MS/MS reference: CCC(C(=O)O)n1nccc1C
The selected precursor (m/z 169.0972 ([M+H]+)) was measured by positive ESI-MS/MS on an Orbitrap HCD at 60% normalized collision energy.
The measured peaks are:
Mz 41.038 Int 29 [C3H5+] | Mz 42.034 Int 30 | Mz 43.018 Int 10 [C2H3O+] | Mz 45.033 Int 22 [C2H5O+] | Mz 55.054 Int 9 [C4H7+] | Mz 56.049 Int 20 | Mz 65.038 Int 4 | Mz 67.041 Int 23 | Mz 68.049 Int 8 | Mz 80.049 Int 12 [C5H6N+] | Mz 81.044 Int 8 [C4H5N2+] | Mz 81.057 Int 10 | Mz 82.065 Int 16 | Mz 83.060 Int 100 [C4H7N2+] | Mz 95.024 Int 21 [C4H3N2O+] | Mz 95.060 Int 77 [C5H7N2+] | Mz 96.080 Int 4 | Mz 113.034 Int 11 | Mz 113.071 Int 8 [C5H9N2O+] | Mz 123.091 Int 33 [C7H11N2+]
